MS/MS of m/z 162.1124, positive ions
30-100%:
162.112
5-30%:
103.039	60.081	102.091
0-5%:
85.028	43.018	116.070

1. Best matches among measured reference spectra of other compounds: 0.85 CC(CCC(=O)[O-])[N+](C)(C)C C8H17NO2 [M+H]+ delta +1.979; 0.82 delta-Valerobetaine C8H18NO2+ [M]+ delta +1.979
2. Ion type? [M]+
3. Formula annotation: C7H16NO3+
4. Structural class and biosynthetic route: Fatty acids > Fatty esters > Fatty acyl carnitines
5. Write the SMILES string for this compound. C[N+](C)(C)CC(O)CC(=O)O
6. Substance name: L-carnitine
7. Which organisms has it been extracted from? Homo sapiens, Caenorhabditis elegans
8. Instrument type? Orbitrap ID-X
9. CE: NCE 20%
